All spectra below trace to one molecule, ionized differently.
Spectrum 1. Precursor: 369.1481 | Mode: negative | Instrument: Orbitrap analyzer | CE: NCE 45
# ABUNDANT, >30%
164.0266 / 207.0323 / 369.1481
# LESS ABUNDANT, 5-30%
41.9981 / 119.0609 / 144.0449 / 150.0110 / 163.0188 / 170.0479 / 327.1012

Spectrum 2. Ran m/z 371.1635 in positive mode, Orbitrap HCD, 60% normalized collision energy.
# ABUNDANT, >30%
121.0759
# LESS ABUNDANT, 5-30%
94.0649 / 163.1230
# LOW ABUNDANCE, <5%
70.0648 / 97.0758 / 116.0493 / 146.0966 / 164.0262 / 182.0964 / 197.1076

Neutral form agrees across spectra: 370.1554 from 369.1481 as [M-H]-, 370.1562 from 371.1635 as [M+H]+.
Which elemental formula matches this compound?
C20H23ClN4O
Assign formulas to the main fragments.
from the [M+H]+ precursor, 197.1076 C13H13N2+, 163.1230 C10H15N2+, 121.0759 C7H9N2+, 94.0649 C6H8N+
Candidate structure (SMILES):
CC(C)n1cc2c(n1)C(NC(=O)Cc1c[nH]c3cccc(Cl)c13)CCC2
Proposed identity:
2-(4-chloro-1H-indol-3-yl)-N-[2-(propan-2-yl)-4,5,6,7-tetrahydro-2H-indazol-7-yl]acetamide
